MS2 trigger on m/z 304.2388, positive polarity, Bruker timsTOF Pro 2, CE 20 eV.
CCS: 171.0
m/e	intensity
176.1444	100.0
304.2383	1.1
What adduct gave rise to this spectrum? [M+H]+. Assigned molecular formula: C18H29N3O. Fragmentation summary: 176.1444 C12H18N+. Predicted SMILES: c1(CN2CCCC(C(N)=O)C2)ccccc1NC(C)C(C)C.
